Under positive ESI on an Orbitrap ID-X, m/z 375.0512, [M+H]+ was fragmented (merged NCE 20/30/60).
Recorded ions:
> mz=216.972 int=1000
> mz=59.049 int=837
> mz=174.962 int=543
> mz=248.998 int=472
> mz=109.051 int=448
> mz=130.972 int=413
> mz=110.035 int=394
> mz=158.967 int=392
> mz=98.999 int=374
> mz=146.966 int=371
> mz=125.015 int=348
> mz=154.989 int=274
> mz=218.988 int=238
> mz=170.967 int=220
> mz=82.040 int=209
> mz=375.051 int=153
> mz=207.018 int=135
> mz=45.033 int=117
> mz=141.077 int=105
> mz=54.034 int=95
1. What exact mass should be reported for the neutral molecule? 374.0452
2. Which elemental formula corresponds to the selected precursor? C13H16ClN4O5S+
3. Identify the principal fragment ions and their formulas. 248.998 C9H10ClO4S+, 216.972 C8H6ClO3S+, 174.962 C6H4ClO2S+, 158.967 C6H4ClOS+, 130.972 C5H4ClS+, 110.035 C4H4N3O+, 109.051 C4H5N4+, 59.049 C3H7O+
4. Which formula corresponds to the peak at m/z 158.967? C6H4ClOS+
5. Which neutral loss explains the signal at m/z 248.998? C4H6N4O
6. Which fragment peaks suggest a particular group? 125.015 = chlorobenzyl
7. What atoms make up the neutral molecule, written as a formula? C13H15ClN4O5S
8. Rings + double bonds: 8
9. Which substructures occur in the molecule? amide, methoxy, sulfonamide, benzene ring, aryl chloride
10. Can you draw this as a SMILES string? COCCOc1ccc(Cl)cc1S(=O)(=O)NC(=O)c1cnnn1C
